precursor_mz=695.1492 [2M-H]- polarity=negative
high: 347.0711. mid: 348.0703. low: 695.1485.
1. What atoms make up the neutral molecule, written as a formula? C16H16N2O5S
2. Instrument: Bruker timsTOF Pro 2
3. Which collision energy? 20 eV
4. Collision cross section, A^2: 236.9
